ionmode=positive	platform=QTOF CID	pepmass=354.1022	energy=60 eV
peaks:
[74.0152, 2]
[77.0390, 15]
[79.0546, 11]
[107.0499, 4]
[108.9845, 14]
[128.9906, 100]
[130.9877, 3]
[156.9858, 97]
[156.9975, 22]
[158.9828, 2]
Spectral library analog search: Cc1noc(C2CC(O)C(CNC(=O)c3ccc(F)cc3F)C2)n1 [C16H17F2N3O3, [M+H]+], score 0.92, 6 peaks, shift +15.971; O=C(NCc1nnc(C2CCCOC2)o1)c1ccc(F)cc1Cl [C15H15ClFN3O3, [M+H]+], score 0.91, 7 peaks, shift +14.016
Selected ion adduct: [M+H]+
Formula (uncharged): C16H17ClFN3O3
Annotated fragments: 156.9858 C7H3ClFO+; 128.9906 C6H3ClF+; 79.0546 C6H7+; 77.0390 C6H5+
Which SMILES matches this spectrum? Cc1noc(C2CC(O)C(CNC(=O)c3cc(F)ccc3Cl)C2)n1
Assigned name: 2-chloro-5-fluoro-N-{[(1R,2R,4S)-2-hydroxy-4-(3-methyl-1,2,4-oxadiazol-5-yl)cyclopentyl]methyl}benzamide
